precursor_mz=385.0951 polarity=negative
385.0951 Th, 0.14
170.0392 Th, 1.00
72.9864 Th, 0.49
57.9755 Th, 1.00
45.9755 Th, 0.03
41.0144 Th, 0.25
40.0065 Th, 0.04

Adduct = [M-H]-
Formula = C16H17F3N4O2S
Fragments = 170.0392 C6H8N3OS-, 41.0144 CHN2-, 40.0065 CN2-
Smiles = CC(NC(=O)Nc1nnc(C2CCCO2)s1)c1cccc(C(F)(F)F)c1
Instrument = Orbitrap ID-X, MSn scans merged into one pseudo-MS2
Collision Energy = merged NCE 20/30/40/60
